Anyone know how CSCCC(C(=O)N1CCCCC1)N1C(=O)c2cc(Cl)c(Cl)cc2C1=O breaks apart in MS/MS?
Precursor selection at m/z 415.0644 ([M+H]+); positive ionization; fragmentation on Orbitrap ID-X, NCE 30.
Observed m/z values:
strong (>30%): 61.010
medium (5-30%): 367.061 301.980 253.977 86.096
weak (<5%): 119.085
